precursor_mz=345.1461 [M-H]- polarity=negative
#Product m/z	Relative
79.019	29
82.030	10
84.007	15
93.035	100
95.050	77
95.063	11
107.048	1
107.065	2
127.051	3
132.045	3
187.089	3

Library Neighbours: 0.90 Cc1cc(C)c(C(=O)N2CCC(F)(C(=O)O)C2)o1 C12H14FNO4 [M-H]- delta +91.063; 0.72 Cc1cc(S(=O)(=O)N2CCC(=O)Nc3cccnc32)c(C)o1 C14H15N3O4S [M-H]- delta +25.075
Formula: C18H22N2O5
Fragments: 187.089 C11H11N2O-; 127.051 C5H7N2O2-; 95.050 C6H7O-; 93.035 C6H5O-; 84.007 C3H2NO2-; 82.030 C4H4NO-; 79.019 C5H3O-
Rdbe: 9
Smiles: o1c(C)cc(C)c1C(=O)NC1COCC1NC(=O)c1oc(C)cc1C
Instrument: Bruker timsTOF Pro 2
Collision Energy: 60 eV
Ccs: 188.0
